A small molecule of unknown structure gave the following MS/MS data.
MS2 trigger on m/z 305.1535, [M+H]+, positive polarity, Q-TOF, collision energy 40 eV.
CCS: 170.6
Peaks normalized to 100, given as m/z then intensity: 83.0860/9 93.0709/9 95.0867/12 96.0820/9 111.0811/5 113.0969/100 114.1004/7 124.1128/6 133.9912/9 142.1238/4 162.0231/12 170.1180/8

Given [M+H]+, one obtains M = 305.1535 - 1.0073 = 304.1462 Da.
29 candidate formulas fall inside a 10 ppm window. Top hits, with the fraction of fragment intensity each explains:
C11H18F2N6O2 +1.0 ppm, 81%
C13H24N2O4S +1.8 ppm, 85%
C14H17FN6O +4.7 ppm, 76%
On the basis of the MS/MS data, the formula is C13H24N2O4S (+1.8 ppm; 3 rings and double bonds).
Candidate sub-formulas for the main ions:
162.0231 C5H8NO3S+, loss of C8H17NO
133.9912 C3H4NO3S+, loss of C10H21NO
113.0969 C7H13O+, loss of C6H12N2O3S
95.0867 C7H11+, loss of C6H14N2O4S
93.0709 C7H9+, loss of C6H16N2O4S
In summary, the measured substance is CN(CCC1CCOCC1)C(=O)N1CCS(=O)(=O)CC1, of composition C13H24N2O4S.
